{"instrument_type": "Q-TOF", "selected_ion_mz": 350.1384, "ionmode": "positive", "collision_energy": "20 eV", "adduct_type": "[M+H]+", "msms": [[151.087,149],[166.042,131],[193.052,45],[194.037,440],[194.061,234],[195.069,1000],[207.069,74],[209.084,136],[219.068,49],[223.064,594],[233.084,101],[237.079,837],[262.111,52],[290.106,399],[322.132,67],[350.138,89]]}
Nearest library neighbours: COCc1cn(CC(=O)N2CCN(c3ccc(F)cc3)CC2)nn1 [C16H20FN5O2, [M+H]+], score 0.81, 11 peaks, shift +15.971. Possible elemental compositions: C13H20F5NO4 (-0.4 ppm), C8H22Cl2FN9O (+0.8 ppm), C16H20ClN5O2 (+1.6 ppm), C12H18F3N7S (+4.2 ppm), C16H25F2NOS2 (-9.9 ppm); 72 CHNOPSFCl formulas within 10 ppm. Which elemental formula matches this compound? C16H20ClN5O2. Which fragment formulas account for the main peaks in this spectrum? 237.079 C12H14ClN2O+; 223.064 C11H12ClN2O+; 195.069 C10H12ClN2+. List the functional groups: amide, methoxy, aniline nitrogen, benzene ring, piperazine, aryl chloride. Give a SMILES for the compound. n1nn(CC(=O)N2CCN(c3cccc(Cl)c3)CC2)cc1COC.
